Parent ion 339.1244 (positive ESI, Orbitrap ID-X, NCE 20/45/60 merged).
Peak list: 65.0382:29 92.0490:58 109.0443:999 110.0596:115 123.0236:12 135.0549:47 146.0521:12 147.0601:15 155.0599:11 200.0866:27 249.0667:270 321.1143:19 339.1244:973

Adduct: [M+H]+
Neutral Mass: 338.1179
Formula: C18H15FN4O2
Smiles: c1cc(C)nc(NC(=O)c2ccc(=O)n(Cc3cccc(F)c3)n2)c1
